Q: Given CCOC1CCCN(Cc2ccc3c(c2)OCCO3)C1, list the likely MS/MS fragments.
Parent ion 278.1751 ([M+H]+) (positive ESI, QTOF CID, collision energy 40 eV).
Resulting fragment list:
**+++ (>30%)** 149.0606 [C9H9O2+]
**++ (5-30%)** 123.0446 [C7H7O2+]; 121.0655 [C8H9O+]; 77.0389 [C6H5+]
**+ (<5%)** 105.0345 [C7H5O+]; 93.0705 [C7H9+]; 131.0498 [C9H7O+]; 91.0548 [C7H7+]
CCS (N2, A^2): 164.9
